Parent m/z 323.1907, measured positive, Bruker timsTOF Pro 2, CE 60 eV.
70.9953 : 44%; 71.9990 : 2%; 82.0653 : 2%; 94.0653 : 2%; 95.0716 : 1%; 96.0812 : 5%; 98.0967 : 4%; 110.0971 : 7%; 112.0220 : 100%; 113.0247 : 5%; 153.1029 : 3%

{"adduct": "[M+H]+", "candidate_formulas": "C16H26N4OS (+2.1 ppm), C11H21F3N8 (-2.2 ppm), C14H31N2O2PS (-3.0 ppm), C15H30O5S (+6.3 ppm); 23 CHNOPSFCl formulas within 10 ppm", "formula": "C16H26N4OS", "name": "1-({1-[(2-methyl-1,3-thiazol-4-yl)methyl]piperidin-4-yl}methyl)-3-(2-methylprop-2-en-1-yl)urea", "smiles": "C=C(C)CNC(=O)NCC1CCN(Cc2csc(C)n2)CC1"}
